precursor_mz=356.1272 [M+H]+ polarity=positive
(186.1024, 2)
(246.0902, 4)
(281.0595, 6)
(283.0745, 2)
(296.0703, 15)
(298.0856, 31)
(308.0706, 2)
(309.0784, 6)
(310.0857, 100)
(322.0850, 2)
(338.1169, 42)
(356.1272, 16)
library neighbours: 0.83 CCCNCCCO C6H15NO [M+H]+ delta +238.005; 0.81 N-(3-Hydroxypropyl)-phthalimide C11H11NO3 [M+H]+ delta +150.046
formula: C18H18ClN5O
fragments: 338.1169 C18H17ClN5+; 310.0857 C16H13ClN5+; 298.0856 C15H13ClN5+; 296.0703 C15H11ClN5+; 281.0595 C15H10ClN4+
neutral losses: H2O (water) to 338.1169
groups: alcohol, aniline nitrogen, benzene ring, pyridine, pyrimidine, aryl chloride
smiles: OCCCNc1cc(-c2ccnc(Nc3cccc(Cl)c3)n2)ccn1
instrument: Orbitrap ID-X
collision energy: NCE 45%
